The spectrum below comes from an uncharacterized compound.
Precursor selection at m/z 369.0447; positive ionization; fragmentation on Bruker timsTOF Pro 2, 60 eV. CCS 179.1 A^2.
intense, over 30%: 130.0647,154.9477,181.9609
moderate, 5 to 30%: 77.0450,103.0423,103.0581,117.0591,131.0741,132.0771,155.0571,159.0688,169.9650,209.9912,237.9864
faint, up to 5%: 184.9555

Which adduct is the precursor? [M+H]+. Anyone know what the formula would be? C15H17BrN2O4. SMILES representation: CC(C(=O)O)N(C)C(=O)C1CCN(c2cccc(Br)c2)C1=O. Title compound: 2-{1-[1-(3-bromophenyl)-2-oxopyrrolidin-3-yl]-N-methylformamido}propanoic acid.
